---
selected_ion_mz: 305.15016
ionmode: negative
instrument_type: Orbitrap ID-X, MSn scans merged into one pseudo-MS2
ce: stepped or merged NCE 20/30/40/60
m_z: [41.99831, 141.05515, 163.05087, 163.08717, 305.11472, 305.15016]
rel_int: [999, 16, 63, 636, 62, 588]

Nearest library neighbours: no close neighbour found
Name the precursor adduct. [M-H]-
Elemental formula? C16H22N2O4
Which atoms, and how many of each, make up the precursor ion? C16H21N2O4-
Any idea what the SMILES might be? CC(C)c1ccc(C(=O)NC2(CC(=O)O)CCOCC2)nc1
